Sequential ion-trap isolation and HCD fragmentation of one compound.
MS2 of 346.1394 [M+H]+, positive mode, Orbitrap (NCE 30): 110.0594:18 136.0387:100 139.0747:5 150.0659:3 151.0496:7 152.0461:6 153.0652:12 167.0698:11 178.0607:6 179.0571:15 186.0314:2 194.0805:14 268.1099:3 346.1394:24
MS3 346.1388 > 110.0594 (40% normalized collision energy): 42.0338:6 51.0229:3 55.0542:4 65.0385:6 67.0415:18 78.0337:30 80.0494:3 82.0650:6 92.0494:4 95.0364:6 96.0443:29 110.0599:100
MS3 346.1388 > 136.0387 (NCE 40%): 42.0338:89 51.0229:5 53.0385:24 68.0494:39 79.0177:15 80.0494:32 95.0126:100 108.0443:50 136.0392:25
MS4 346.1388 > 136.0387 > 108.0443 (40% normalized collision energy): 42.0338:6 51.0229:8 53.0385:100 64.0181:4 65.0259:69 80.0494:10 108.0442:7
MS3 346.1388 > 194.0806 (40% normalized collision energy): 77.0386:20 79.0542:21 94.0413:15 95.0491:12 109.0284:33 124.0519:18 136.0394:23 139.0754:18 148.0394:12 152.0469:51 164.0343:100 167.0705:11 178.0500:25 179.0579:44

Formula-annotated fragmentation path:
C17H20N3O5+ -(C11H12N2O4)-> C6H8NO+
C17H20N3O5+ -(C10H14N2O3)-> C7H6NO2+ -(CO)-> C6H6NO+
C17H20N3O5+ -(C7H8N2O2)-> C10H12NO3+
formula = C17H19N3O5
smiles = COc1cc(OC)c(OC)cc1C=NNC(=O)c1ccc(=O)n(C)c1
